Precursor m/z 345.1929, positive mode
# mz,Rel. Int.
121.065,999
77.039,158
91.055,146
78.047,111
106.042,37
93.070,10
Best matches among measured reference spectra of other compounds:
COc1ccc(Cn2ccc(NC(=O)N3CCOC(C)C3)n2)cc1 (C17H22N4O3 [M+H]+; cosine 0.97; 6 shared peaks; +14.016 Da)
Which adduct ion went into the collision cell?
[M+H]+
What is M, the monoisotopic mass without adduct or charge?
344.1848
Formulas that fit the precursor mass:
C18H24N4O3 (+2.3 ppm), C16H26F2N4S (+2.9 ppm), C13H30F2N4S2 (-6.9 ppm), C13H22F2N8O (-8.3 ppm); 41 CHNOPSFCl formulas within 10 ppm
What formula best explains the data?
C18H24N4O3
Fragmentation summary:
121.065 C8H9O+, 91.055 C7H7+, 77.039 C6H5+
Substructure-indicative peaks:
121.065 = methoxybenzyl; 91.055 = benzyl/tropylium; 77.039 = phenyl
Best-matching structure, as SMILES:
COc1ccc(Cn2ccc(NC(=O)N3CC(O)C(C)(C)C3)n2)cc1
Instrument:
Bruker timsTOF Pro 2
Energy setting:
60 eV
CCS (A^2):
190.9
